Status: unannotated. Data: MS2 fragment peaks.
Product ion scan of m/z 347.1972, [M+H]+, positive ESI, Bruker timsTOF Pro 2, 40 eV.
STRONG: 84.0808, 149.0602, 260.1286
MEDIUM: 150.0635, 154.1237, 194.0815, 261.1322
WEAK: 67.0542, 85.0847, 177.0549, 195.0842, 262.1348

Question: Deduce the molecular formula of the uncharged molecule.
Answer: C19H26N2O4
Question: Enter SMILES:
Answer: O=C(Cc1ccc2c(c1)OCCO2)NC1CCCC1N1CCC(O)C1
